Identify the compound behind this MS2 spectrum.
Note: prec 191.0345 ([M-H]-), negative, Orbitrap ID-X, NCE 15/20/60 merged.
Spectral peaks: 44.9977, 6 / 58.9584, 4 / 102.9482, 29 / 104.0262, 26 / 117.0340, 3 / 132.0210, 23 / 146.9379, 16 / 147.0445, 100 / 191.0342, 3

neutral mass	192.0423
precursor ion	C10H7O4-
fragments	147.0445 C9H7O2-; 132.0210 C8H4O2-; 104.0262 C7H4O-; 44.9977 CHO2-
neutral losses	CO2 (carbon dioxide) to 147.0445
formula	C10H8O4
rdbe	7
class	Organoheterocyclic compounds / Benzofurans
groups	carboxylic acid, methoxy, benzene ring, furan
name	7-Methoxybenzofuran-2-carboxylic acid
smiles	c1(C(=O)O)cc2cccc(OC)c2o1
